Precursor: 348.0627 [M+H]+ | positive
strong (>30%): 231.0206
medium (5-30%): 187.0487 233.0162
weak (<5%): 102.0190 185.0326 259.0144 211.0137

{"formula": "C13H12F3N3O3S", "smiles": "CCOC(=O)NC(=O)CSc1nc(C)cc(C(F)(F)F)c1C#N", "instrument": "Bruker timsTOF Pro 2", "collision_energy": "40 eV", "ccs": "173.1"}
